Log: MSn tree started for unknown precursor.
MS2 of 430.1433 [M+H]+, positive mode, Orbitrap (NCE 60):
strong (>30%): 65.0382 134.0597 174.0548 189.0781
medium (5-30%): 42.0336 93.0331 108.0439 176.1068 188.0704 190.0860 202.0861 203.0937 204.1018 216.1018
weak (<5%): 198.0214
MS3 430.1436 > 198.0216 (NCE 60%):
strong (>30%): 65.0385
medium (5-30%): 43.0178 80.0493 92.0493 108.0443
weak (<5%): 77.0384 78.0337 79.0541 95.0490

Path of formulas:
C21H24N3O5S+ -(C13H16N2O2)-> C8H8NO3S+
What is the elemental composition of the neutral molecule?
C21H23N3O5S
Which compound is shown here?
N-[4-({5-METHOXY-1-METHYL-2-OXO-1,2-DIHYDROSPIRO[INDOLE-3,3'-PYRROLIDIN]-1'-YL}SULFONYL)PHENYL]ACETAMIDE
Structure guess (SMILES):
COc1ccc2c(c1)C1(CCN(S(=O)(=O)c3ccc(NC(C)=O)cc3)C1)C(=O)N2C
